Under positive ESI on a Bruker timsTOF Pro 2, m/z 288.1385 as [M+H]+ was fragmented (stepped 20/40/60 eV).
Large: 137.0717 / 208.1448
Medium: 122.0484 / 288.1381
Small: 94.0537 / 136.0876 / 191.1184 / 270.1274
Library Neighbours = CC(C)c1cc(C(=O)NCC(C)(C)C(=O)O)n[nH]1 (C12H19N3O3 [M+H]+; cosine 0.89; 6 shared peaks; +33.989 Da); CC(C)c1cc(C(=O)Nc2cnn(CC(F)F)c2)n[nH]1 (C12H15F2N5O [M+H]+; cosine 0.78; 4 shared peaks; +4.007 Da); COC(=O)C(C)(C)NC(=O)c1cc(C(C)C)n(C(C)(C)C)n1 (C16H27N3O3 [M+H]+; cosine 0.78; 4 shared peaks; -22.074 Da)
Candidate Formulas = C7H16F3N7O2 (-1.9 ppm), C12H21N3O3S (+3.0 ppm), C10H23F2N3S2 (+3.8 ppm), C15H17F4N (+5.3 ppm), C9H19F2N3O5 (+6.8 ppm); 26 CHNOPSFCl formulas within 10 ppm
Formula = C12H21N3O3S
Precursor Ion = C12H22N3O3S+
Fragments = 270.1274 C12H20N3O2S+; 208.1448 C11H18N3O+; 191.1184 C11H15N2O+; 137.0717 C7H9N2O+; 122.0484 C6H6N2O+; 94.0537 C5H6N2+
Groups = amide, sulfone, pyrazole
Smiles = CC(C)c1cc(C(=O)NCC(C)(C)S(C)(=O)=O)n[nH]1
